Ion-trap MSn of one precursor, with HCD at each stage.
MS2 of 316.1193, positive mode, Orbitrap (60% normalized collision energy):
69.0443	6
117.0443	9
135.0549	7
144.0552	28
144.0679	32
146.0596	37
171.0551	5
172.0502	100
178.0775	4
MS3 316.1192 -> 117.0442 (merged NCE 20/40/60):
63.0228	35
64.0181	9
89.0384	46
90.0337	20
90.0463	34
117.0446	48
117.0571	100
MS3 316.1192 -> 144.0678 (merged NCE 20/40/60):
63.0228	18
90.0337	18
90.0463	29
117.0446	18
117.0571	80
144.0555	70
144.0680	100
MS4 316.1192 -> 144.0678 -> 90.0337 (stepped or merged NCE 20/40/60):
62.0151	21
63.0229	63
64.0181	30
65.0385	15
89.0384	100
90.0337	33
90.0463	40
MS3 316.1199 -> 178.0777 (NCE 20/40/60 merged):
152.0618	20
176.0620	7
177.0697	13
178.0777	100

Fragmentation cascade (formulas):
C18H14N5O+ -(C9H6N3O)-> C9H8N2+ -(C3H4N)-> C6H4N+
adduct: [M+H]+
formula: C18H13N5O
smiles: O=C(Nc1cccc2ncccc12)c1ccc(-n2cccn2)nc1
